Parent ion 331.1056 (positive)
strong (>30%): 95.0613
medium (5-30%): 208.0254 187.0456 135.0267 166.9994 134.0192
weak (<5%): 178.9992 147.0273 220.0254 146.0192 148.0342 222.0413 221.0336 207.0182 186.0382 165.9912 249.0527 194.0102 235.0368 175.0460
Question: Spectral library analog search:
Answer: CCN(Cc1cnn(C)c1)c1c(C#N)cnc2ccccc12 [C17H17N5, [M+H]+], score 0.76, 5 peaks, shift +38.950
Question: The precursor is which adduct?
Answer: [M+H]+
Question: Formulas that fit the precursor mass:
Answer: C10H17F3N4O3S (+3.0 ppm), C16H18N4S2 (+3.1 ppm), C11H10F4N8 (+5.7 ppm), C12H16ClFN6O2 (-7.3 ppm), C14H19ClF4O2 (-8.0 ppm); 78 CHNOPSFCl formulas within 10 ppm
Question: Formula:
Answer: C16H18N4S2
Question: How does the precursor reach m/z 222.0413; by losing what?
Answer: C5H7N3
Question: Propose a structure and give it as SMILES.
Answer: Cc1nc(-c2cc3c(s2)CCN(Cc2nccn2C)C3)cs1
Question: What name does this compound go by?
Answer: 2-methyl-4-{5-[(1-methyl-1H-imidazol-2-yl)methyl]-4H,5H,6H,7H-thieno[3,2-c]pyridin-2-yl}-1,3-thiazole
Question: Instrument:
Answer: Bruker timsTOF Pro 2
Question: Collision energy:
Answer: 60 eV
Question: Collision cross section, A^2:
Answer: 185.7
